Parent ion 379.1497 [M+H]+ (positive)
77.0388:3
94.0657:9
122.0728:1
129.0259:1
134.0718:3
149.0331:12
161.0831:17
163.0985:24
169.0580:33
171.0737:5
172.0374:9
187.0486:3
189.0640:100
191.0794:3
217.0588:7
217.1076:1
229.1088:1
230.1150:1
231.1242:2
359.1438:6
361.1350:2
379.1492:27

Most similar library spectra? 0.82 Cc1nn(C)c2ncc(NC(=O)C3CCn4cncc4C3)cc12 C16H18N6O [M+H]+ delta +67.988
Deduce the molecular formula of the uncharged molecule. C17H17F3N6O
SMILES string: Cc1nn(C)c2ncc(NC(=O)C3CCn4c(cnc4C(F)(F)F)C3)cc12
Which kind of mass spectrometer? Bruker timsTOF Pro 2
CE: 40 eV
Collision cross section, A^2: 192.4
